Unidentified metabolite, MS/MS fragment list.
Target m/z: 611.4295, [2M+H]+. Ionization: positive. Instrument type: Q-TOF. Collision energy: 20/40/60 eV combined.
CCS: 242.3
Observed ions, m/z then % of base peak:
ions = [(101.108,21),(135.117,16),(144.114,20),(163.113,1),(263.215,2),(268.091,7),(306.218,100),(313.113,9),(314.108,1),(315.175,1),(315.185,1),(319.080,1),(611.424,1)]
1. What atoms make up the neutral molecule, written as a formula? C17H27N3O2
2. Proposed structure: C1CN(C(=O)C2C3CC4CC(C3)CC2C4)CCCN1C(N)=O
